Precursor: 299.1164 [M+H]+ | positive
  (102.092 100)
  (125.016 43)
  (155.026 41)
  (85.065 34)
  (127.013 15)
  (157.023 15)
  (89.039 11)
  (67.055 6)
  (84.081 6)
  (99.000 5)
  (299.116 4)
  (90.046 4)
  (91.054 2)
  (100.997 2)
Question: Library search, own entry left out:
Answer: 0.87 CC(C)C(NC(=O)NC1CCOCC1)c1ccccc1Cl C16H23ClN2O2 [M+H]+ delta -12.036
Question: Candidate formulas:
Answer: C11H20ClFN2O4 (-1.5 ppm), C14H19ClN2O3 (+2.4 ppm), C10H12F2N8O (-3.7 ppm), C13H24Cl2O3 (-3.8 ppm), C9H20Cl2N6O (+5.2 ppm); 38 CHNOPSFCl formulas within 10 ppm
Question: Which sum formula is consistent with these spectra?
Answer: C14H19ClN2O3
Question: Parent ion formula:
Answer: C14H20ClN2O3+
Question: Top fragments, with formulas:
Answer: 155.026 C8H8ClO+, 125.016 C7H6Cl+, 102.092 C5H12NO+
Question: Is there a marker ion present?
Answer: 125.016 = chlorobenzyl, 91.054 = benzyl/tropylium
Question: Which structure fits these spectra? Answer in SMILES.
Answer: c1(CNC(=O)NCC2CCCO2)ccc(Cl)cc1OC
Question: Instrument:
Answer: Bruker timsTOF Pro 2
Question: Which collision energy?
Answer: 20/40/60 eV combined
Question: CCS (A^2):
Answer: 168.1
